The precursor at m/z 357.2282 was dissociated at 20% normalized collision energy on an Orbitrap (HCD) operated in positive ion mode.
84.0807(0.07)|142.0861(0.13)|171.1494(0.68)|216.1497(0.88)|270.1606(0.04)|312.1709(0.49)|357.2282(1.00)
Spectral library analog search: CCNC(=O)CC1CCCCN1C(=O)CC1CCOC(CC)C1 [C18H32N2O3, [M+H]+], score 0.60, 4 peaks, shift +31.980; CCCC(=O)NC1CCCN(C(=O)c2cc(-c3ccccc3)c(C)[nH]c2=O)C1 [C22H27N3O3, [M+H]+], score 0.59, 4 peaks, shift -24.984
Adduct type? [M+H]+
Formulas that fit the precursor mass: C20H28N4O2 (-0.8 ppm), C11H30FN8O2P (-1.2 ppm), C13H28N10S (-2.8 ppm); 18 CHNOPSFCl formulas within 5 ppm
Which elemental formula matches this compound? C20H28N4O2
Unsaturation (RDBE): 9
What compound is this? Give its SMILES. CCNC(=O)CCCC(=O)N1CCCC(c2nc3ccc(C)cc3[nH]2)C1
